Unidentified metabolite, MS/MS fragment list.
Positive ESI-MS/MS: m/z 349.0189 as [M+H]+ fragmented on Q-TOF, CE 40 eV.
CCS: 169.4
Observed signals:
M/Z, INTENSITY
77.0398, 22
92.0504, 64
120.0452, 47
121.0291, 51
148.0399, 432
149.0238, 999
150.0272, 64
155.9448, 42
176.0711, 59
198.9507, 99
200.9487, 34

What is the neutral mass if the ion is [M+H]+? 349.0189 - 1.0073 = 348.0116 Da.
The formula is C15H13BrN2O3 (+1.9 ppm, RDBE 10).
Top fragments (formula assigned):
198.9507 C6H4BrN2O+, loss of C9H10O2
176.0711 C10H10NO2+, loss of C5H4BrNO
155.9448 C5H3BrN+, loss of C10H11NO3
149.0238 C8H5O3+, loss of C7H9BrN2
148.0399 C8H6NO2+, loss of C7H8BrNO
121.0291 C7H5O2+, loss of C8H9BrN2O
120.0452 C7H6NO+, loss of C8H8BrNO2
Which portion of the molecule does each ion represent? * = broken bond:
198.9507 *C(=O)N(*)c1ccc(Br)cn1
155.9448 *c1ccc(Br)cn1
149.0238 *C(=O)c1cccc2c1OCO2
121.0291 *c1cccc2c1OCO2
Pretty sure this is CCN(C(=O)c1cccc2c1OCO2)c1ccc(Br)cn1 - formula checks out as C15H13BrN2O3.
